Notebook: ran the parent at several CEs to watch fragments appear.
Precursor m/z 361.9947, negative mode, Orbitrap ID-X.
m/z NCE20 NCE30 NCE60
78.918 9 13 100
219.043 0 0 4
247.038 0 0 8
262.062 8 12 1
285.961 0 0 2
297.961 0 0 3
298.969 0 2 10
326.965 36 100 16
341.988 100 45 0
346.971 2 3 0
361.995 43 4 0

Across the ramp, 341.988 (C15H9BrN3O2-) is the base peak at the low end and 78.918 (Br-) at the high end.
Note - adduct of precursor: [M-H]-
So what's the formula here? C15H11BrFN3O2
Top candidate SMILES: COc1cc2c(Nc3ccc(Br)cc3F)ncnc2cc1O
